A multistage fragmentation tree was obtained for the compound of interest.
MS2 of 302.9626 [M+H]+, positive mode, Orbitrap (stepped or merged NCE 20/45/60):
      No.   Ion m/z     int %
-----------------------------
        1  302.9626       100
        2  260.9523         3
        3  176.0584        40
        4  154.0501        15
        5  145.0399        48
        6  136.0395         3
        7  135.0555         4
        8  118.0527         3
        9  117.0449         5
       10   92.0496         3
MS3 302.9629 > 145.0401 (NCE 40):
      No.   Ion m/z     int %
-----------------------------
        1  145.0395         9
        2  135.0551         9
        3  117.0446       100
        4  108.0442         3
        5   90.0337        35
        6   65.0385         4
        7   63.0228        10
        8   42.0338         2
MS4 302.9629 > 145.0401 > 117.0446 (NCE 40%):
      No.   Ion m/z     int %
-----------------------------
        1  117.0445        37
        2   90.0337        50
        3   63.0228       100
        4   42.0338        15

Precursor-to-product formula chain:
C9H8IN2O2+ -(CH3IO)-> C8H5N2O+ -(CO)-> C7H5N2+
- What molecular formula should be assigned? C9H7IN2O2
- Give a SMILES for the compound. COC(=O)c1ccc2ncc(I)n2c1
